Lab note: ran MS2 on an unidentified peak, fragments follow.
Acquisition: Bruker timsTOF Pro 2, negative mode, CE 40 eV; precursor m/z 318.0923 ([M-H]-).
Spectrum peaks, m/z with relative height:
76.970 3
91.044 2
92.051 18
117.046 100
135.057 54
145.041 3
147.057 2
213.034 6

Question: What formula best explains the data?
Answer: C15H17N3O3S
Question: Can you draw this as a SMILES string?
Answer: CS(=O)(=O)Nc1ccccc1C(=O)NCCc1ccccn1
